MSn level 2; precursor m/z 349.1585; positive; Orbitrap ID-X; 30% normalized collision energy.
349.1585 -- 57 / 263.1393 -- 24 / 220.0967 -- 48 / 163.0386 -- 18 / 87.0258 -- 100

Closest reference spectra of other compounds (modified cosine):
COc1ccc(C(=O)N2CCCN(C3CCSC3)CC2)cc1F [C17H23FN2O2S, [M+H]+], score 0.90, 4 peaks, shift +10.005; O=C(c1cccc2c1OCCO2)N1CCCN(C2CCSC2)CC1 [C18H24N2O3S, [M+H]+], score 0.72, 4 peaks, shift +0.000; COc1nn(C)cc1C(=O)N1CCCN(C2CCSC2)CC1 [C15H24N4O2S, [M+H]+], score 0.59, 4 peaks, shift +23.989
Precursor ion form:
[M+H]+
Which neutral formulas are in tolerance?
C18H24N2O3S (+1.3 ppm), C9H25ClN6O6 (-3.4 ppm), C15H23ClF2N4O (-4.7 ppm); 35 CHNOPSFCl formulas within 5 ppm
Elemental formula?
C18H24N2O3S
PRECURSOR_FORMULA:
C18H25N2O3S+
Substructure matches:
ester, amide, methoxy, tertiary amine, thioether, benzene ring
Canonical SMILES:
COC(=O)c1ccc(C(=O)N2CCCN(C3CCSC3)CC2)cc1
Identity:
methyl 4-[4-(thiolan-3-yl)-1,4-diazepane-1-carbonyl]benzoate
